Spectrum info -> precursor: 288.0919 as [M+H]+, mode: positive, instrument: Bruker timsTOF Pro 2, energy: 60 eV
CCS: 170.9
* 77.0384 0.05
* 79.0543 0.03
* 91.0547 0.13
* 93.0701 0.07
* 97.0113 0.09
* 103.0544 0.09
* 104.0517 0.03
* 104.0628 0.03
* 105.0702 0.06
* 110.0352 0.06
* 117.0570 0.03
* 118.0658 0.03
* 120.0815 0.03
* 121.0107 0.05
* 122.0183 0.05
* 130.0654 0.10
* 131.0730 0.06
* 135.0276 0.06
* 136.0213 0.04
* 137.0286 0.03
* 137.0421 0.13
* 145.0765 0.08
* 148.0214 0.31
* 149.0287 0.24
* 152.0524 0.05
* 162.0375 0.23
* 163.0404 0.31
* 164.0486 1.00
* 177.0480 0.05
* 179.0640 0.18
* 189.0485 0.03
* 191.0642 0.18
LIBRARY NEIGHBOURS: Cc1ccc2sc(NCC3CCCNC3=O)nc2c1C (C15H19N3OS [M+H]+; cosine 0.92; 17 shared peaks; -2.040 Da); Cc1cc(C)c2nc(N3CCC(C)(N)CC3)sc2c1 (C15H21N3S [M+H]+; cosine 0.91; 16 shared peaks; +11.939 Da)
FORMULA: C13H13N5OS
PRECURSOR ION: C13H14N5OS+
DIAGNOSTIC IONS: 77.0384 = phenyl
SMILES: Cc1cc(C)c2nc(NC(=O)Cn3cncn3)sc2c1
NAME: N-(4,6-dimethyl-1,3-benzothiazol-2-yl)-2-(1H-1,2,4-triazol-1-yl)acetamide
